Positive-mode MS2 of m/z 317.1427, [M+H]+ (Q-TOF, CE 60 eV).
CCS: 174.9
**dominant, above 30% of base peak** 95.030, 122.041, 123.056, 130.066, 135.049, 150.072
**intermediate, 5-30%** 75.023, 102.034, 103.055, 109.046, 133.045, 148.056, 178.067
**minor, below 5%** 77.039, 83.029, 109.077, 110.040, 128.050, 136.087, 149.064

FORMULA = C16H17FN4O2
SMILES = Cc1nn(C)cc1C(=O)NC1CC(=O)N(c2ccccc2F)C1
NAME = N-[1-(2-fluorophenyl)-5-oxopyrrolidin-3-yl]-1,3-dimethyl-1H-pyrazole-4-carboxamide
